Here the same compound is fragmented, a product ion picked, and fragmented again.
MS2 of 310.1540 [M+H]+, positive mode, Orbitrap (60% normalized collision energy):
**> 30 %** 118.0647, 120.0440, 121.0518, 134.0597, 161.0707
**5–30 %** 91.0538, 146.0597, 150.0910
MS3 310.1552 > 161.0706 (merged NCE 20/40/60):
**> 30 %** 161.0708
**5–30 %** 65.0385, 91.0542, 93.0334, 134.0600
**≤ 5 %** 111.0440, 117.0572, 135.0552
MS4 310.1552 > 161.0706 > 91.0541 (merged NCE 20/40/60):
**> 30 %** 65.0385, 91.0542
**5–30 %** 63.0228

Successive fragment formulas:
C18H20N3O2+ -(C9H11NO)-> C9H9N2O+ -(C2H2N2O)-> C7H7+
{"formula": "C18H19N3O2", "smiles": "c1cccc2nc(N3CCN(c4ccccc4OC)CC3)oc12"}
